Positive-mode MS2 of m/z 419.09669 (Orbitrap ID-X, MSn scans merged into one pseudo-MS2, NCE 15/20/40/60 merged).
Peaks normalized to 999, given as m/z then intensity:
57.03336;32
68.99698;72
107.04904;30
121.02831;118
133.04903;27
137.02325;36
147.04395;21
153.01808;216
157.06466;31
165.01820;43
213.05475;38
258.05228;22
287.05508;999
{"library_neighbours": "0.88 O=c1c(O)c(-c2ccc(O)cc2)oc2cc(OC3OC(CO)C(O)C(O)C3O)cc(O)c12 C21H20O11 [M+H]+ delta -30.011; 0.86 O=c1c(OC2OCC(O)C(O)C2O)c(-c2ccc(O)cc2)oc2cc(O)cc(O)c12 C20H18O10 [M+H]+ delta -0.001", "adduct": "[M+H]+", "formula": "C20H18O10", "fragments": "287.05508 C15H11O6+, 165.01820 C8H5O4+, 153.01808 C7H5O4+, 68.99698 C3HO2+, 57.03336 C3H5O+", "diagnostic_ions": "153.01808 = flavonoid A-ring RDA ion (1,3A+)", "class": "Phenylpropanoids and polyketides > Flavonoids > Flavonoid glycosides", "np_class": "Shikimates and Phenylpropanoids > Flavonoids > Flavonols", "name": "Juglanin", "smiles": "c1(O)cc(O)cc2oc(-c3ccc(O)cc3)c(OC3OC(CO)C(O)C3O)c(=O)c12", "reported_from": "Rosa gallica, Polygonum aviculare, Phlebodium decumanum and 24 more"}
